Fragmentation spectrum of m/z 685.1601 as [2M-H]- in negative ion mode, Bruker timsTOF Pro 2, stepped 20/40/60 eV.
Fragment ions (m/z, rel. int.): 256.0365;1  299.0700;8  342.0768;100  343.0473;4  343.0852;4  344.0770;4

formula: C16H14ClN5O2
precursor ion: C32H27Cl2N10O4-
rdbe: 12
smiles: Cc1nc(-c2ccc(NC(=O)c3ccc(=O)n(C)c3)cc2Cl)n[nH]1
